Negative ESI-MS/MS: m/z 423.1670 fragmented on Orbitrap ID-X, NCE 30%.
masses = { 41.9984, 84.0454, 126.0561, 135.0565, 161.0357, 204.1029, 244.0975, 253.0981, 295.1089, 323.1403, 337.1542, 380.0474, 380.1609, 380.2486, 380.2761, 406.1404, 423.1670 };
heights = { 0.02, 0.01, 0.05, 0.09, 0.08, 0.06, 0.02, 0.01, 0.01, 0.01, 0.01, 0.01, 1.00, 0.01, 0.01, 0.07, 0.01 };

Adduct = [M-H]-
Neutral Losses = H3N (ammonia) to 406.1404, CHNO (isocyanic acid) to 380.1609
Formula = C22H24N4O5
Smiles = C1CC(C(=O)Nc2cccc(C(=O)NC(N)=O)c2)C(c2ccc(OC)cc2)N(C)C1=O
